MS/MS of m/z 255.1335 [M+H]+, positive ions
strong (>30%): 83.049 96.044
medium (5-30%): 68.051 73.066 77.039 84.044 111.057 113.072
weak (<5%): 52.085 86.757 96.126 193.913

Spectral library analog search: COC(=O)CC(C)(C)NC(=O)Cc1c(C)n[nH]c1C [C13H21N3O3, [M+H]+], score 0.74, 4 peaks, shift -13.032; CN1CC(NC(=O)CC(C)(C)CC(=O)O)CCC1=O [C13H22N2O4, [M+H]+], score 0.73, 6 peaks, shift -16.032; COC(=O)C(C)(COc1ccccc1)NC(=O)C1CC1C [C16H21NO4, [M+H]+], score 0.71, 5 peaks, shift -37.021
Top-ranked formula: C12H18N2O4
Deduce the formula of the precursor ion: C12H19N2O4+
Can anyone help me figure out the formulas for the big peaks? 96.044 C5H6NO+, 84.044 C4H6NO+, 83.049 C5H7O+, 73.066 C4H9O+, 68.051 C4H6N+
Structure, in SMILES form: Cc1conc1CNC(=O)CC(C)(C)CC(=O)O
Instrument: Bruker timsTOF Pro 2
CE: 60 eV
CCS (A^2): 157.3
